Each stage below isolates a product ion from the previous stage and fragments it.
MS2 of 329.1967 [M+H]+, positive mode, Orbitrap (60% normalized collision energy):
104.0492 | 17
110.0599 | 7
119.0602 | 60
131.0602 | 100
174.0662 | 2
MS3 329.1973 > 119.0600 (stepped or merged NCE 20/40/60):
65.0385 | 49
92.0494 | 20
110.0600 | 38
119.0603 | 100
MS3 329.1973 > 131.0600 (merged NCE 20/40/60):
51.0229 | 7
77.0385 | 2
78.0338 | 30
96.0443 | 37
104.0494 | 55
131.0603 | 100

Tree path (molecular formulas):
C18H25N4O2+ -(C11H18N2O2)-> C7H7N2+
C18H25N4O2+ -(C10H18N2O2)-> C8H7N2+
Empirical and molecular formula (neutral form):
C18H24N4O2
Please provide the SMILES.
O=C(NCc1cnn2ccccc12)NC1CCOC2(CCCC2)C1
